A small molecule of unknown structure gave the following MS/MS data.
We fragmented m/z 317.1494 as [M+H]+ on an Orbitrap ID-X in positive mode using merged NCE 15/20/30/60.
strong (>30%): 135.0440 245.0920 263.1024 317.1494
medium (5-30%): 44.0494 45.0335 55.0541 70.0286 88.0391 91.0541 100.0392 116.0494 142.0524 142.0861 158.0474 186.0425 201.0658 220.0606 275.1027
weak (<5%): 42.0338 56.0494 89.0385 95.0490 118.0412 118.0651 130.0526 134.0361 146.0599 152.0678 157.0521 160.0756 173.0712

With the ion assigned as [M+H]+, the free molecule has mass 317.1494 - 1.0073 = 316.1421.
23 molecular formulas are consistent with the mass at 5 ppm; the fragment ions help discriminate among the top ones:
C17H20N2O4 -0.6 ppm, 99%
C11H21N6O3P +2.7 ppm, 76%
C10H20N8O2S -2.7 ppm, 77%
C10H17FN8O3 +4.3 ppm, 84%
Most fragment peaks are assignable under C17H20N2O4, so it is kept (-0.6 ppm, RDBE 9).
Key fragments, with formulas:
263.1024 C13H15N2O4+, loss of C4H6
245.0920 C13H13N2O3+, loss of C4H8O
201.0658 C11H9N2O2+, loss of C6H12O2
158.0474 C9H6N2O+, loss of C8H15O3
116.0494 C8H6N+, loss of C9H15NO4
91.0541 C7H7+, loss of C10H14N2O4
88.0391 C3H6NO2+, loss of C14H15NO2
70.0286 C3H4NO+, loss of C14H17NO3
45.0335 C2H5O+, loss of C15H16N2O3
Everything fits COc1ccccc1-c1cc(C(=O)N2CCOCCC2C)no1, a C17H20N2O4 molecule.
